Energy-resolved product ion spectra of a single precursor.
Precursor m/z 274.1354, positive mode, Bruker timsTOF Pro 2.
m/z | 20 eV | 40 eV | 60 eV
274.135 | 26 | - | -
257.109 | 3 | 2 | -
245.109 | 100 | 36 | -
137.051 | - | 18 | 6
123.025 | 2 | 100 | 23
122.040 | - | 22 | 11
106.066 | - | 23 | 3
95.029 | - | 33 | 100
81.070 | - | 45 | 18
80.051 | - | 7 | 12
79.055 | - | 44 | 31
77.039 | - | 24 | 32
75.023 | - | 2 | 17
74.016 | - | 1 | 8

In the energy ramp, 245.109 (C14H14FN2O+) starts as the base peak and 95.029 (C6H4F+) ends as it.
Adduct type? [M+H]+
From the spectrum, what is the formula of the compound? C15H16FN3O
Give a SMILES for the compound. c1(F)cccc(-c2nnc(C3CC34CCNCC4)o2)c1
